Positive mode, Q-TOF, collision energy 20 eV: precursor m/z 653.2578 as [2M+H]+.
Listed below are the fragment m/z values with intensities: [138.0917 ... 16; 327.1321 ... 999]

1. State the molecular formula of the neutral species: C16H17F3N2O2
2. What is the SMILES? O=C(Cc1cc(F)c(F)cc1F)NC1CCC(=O)NC1C1CC1
